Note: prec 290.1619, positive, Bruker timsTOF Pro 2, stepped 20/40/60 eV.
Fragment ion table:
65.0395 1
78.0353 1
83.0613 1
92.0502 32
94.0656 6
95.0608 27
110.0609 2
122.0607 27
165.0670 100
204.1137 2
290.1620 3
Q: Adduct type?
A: [M+H]+
Q: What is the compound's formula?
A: C14H19N5O2
Q: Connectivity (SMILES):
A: COc1ncccc1CNC(=O)N(C)Cc1cnn(C)c1
Q: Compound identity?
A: 1-[(2-methoxypyridin-3-yl)methyl]-3-methyl-3-[(1-methyl-1H-pyrazol-4-yl)methyl]urea
